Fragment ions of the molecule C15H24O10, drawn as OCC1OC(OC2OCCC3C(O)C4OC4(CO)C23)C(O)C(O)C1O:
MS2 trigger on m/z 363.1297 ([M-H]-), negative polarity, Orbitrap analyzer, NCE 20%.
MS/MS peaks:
abundant [above 30% of base peak]: 89.0239, 165.0550, 171.0650, 183.0657, 201.0757.
